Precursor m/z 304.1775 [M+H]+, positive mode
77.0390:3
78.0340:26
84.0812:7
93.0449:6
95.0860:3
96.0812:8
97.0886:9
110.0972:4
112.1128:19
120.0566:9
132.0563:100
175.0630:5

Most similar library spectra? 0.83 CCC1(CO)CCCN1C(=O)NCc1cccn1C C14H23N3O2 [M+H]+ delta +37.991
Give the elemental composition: C15H21N5O2
Major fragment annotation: 132.0563 C7H6N3+; 120.0566 C6H6N3+; 112.1128 C7H14N+; 97.0886 C6H11N+; 78.0340 C5H4N+
Substructure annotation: alcohol; urea; pyridine; pyrrolidine
Write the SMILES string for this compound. CC(C)(O)C1CCCN1C(=O)NCc1nnc2ccccn12
Which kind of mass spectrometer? Bruker timsTOF Pro 2
Collision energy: 60 eV
Collision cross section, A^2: 173.2
